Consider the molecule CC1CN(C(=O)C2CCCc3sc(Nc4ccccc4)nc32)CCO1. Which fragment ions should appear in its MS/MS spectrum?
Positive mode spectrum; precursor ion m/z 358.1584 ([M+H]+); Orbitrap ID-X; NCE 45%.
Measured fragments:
Dominant (>30%): m/z 229.0796 [C13H13N2S+]
Intermediate (5-30%): m/z 257.0744 [C14H13N2OS+]	102.0910 [C5H12NO+]
Minor (<5%): m/z 126.0369 [C6H8NS+]	94.0647 [C6H8N+]	111.0259	249.1056 [C13H17N2OS+]	121.0756
